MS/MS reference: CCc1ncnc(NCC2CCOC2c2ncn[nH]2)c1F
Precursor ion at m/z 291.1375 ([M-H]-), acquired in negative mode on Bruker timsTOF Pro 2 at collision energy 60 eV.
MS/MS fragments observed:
>30%: 125.040,140.063 | 5-30%: 105.033,108.057,124.031,120.056 | <5%: 118.041,96.021
